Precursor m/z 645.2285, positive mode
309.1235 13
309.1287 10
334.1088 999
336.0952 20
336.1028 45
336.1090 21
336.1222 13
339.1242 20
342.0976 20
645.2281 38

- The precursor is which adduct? [2M+Na]+
- From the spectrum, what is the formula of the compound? C15H21NO4S
- Composition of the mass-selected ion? C30H42N2NaO8S2+
- What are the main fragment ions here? 334.1088 C15H21NNaO4S+
- Which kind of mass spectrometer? Bruker timsTOF Pro 2
- Collision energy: 20 eV
- CCS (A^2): 235.7
